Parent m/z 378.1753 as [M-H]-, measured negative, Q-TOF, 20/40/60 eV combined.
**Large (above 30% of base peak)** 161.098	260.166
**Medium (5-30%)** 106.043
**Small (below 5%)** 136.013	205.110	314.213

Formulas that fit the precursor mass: C12H29Cl2F2N7 (-1.0 ppm), C20H29NO4S (+2.2 ppm), C17H28ClF2N3O2 (-3.3 ppm); 59 CHNOPSFCl formulas within 10 ppm. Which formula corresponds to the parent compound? C20H29NO4S. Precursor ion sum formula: C20H28NO4S-. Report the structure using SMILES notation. O1c2ccccc2C(C(=O)N(CCCC)C2CCS(=O)(=O)C2)CC1(C)C.
